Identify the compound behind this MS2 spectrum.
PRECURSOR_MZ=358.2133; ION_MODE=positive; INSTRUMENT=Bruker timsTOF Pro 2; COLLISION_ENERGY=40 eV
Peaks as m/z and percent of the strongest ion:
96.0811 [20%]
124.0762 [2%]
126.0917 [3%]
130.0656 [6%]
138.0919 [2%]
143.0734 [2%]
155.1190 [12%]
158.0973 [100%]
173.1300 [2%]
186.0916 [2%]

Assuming [M+H]+, what neutral mass results? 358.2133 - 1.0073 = 357.2060 Da.
Of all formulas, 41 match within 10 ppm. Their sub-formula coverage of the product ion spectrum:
C20H27N3O3 +2.2 ppm, 100%
C14H28N7O2P +5.1 ppm, 98%
C13H24FN9O2 +6.5 ppm, 98%
C15H25F2N7O -8.0 ppm, 98%
C16H23N9O +9.7 ppm, 98%
C16H23N9O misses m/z 173.1300; C20H27N3O3 gets it as C8H17N2O2+.
Consensus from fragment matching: C20H27N3O3 (+2.2 ppm error, RDBE 9).
Which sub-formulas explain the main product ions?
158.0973 C11H12N+, loss of C9H16N2O3
155.1190 C8H15N2O+, loss of C12H13NO2
130.0656 C9H8N+, loss of C11H20N2O3; indolylmethyl (quinolinium)
96.0811 C6H10N+, loss of C14H18N2O3
Substructures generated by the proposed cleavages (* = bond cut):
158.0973 *Cc1cn(CC)c2ccccc12
155.1190 *N1CCCC(*)(CC(=O)NC)C1
Assigned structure CCn1cc(CC(=O)N2CCCC(O)(CC(=O)NC)C2)c2ccccc21; molecular formula C20H27N3O3.
